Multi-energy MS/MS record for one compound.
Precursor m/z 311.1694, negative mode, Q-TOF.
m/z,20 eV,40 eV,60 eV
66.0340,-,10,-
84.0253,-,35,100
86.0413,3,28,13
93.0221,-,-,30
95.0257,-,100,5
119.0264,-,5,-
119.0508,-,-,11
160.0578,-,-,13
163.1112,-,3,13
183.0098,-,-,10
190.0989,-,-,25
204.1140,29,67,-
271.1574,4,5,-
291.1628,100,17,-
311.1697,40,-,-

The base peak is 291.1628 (C15H20FN4O-) when the collision energy is low and 84.0253 (C4H3FN-) when it is high.
Q: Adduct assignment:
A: [M-H]-
Q: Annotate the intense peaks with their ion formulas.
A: 291.1628 C15H20FN4O-, 204.1140 C11H14N3O-, 190.0989 C10H12N3O-, 86.0413 C4H5FN-, 84.0253 C4H3FN-, 66.0340 C4H4N-
Q: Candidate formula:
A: C15H22F2N4O
Q: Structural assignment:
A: Cn1cc(NC(=O)N2CCC(F)(F)C2)c(C2CCCCC2)n1
